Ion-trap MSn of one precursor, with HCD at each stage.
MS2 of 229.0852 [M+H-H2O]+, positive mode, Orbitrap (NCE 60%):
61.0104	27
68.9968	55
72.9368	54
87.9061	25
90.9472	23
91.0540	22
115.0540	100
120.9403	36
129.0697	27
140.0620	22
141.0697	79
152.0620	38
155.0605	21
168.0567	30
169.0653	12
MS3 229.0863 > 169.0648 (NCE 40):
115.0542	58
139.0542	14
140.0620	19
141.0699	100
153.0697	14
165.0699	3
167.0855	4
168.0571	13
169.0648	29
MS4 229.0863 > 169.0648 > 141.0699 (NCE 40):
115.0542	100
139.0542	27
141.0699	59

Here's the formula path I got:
C14H13O3+ -(C2H4O2)-> C12H9O+ -(CO)-> C11H9+
formula	C14H14O4
class	Phenylpropanoids and polyketides / Kavalactones
smiles	COC1=CC(=O)OC(C=Cc2ccccc2)C1O
